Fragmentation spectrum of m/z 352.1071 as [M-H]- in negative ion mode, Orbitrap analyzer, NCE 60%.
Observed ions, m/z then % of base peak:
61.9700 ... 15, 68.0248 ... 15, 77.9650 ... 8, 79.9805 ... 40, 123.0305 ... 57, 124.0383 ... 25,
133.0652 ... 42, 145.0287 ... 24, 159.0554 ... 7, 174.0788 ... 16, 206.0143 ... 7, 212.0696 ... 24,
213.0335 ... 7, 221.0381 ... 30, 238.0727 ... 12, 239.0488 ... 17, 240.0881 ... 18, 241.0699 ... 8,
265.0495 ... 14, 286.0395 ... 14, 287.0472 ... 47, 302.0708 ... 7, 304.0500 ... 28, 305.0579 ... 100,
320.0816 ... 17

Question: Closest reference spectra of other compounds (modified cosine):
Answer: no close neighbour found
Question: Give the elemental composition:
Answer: C14H19N5O4S
Question: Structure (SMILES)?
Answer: COc1cc(C(C)C)c(Oc2cnc(N)nc2N)cc1S(N)(=O)=O
Question: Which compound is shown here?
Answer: Gefapixant
